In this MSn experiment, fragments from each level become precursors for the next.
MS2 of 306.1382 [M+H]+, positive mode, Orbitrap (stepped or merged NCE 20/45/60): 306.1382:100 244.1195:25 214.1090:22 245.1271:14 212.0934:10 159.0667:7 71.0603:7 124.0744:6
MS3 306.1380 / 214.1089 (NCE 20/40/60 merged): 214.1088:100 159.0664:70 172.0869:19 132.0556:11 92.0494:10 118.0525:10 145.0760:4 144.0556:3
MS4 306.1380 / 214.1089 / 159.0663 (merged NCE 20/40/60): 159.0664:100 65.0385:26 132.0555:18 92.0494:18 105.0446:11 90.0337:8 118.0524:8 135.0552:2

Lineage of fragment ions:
C14H20N5OS+, minus C3H8OS gives C11H12N5+, minus C3H5N gives C8H7N4+
FORMULA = C14H19N5OS
SMILES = O(C)c1ccccc1Nc1nc(N)nc(C(C)SCC)n1
